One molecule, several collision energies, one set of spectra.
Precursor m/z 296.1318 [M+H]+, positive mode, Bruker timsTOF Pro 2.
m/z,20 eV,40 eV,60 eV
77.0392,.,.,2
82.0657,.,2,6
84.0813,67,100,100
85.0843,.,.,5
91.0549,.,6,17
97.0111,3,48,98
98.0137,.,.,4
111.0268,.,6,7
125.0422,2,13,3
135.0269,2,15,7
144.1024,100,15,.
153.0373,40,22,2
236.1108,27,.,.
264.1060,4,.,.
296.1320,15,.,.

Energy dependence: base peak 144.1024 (C7H14NO2+) at low CE -> 84.0813 (C5H10N+) at high CE.
{"fragments": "236.1108 C13H18NOS+, 153.0373 C8H9OS+, 144.1024 C7H14NO2+, 135.0269 C8H7S+, 125.0422 C7H9S+, 97.0111 C5H5S+, 91.0549 C7H7+, 84.0813 C5H10N+", "formula": "C15H21NO3S", "smiles": "COC(=O)C1(C)CCCN1C(=O)CCCc1cccs1"}
